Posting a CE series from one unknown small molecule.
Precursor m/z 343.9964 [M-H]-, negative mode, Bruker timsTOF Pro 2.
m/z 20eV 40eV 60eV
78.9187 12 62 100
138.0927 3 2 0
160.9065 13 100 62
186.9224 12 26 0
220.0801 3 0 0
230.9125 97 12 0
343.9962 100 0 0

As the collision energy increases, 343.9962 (C13H15BrNO3S-) gives way to 78.9187 (Br-) as the dominant ion.
Annotated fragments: 230.9125 C7H4BrO2S-, 186.9224 C6H4BrS-, 160.9065 C4H2BrS-, 78.9187 Br-. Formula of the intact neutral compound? C13H16BrNO3S. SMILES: CCC1(C(=O)NC(Cc2sccc2Br)C(=O)O)CC1. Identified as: (2S)-3-(3-bromothiophen-2-yl)-2-[(1-ethylcyclopropyl)formamido]propanoic acid.
